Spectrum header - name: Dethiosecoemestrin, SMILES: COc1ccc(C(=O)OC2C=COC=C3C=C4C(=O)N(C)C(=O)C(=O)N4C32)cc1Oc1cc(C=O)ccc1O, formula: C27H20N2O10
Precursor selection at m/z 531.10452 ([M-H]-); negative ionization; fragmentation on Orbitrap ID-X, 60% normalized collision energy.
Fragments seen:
[136.01640  6% [C7H4O3-], 137.02420  100% [C7H5O3-], 183.04485  4% [C12H7O2-], 211.03961  11% [C13H7O3-]]
